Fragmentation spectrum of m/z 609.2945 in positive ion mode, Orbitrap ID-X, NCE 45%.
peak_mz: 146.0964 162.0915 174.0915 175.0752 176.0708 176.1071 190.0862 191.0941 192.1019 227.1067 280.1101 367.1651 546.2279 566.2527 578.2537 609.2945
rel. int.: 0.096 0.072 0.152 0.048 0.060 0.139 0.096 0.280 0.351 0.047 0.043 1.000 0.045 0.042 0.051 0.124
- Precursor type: [M+H]+
- Formulas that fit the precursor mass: C35H39F3N2O4 (+1.7 ppm), C37H40N2O6 (-2.3 ppm), C24H39F3N8O7 (-3.5 ppm); 263 CHNOPSFCl formulas within 5 ppm
- Composition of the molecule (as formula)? C37H40N2O6
- Name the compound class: Lignans, neolignans and related compounds
- Identify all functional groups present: phenol; methoxy; tertiary amine; benzene ring
- Identified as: Fangchinoline
- Report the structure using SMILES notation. COc1ccc2cc1Oc1ccc(cc1)CC1c3cc(c(OC)cc3CCN1C)Oc1c(O)c(OC)cc3c1C(C2)N(C)CC3
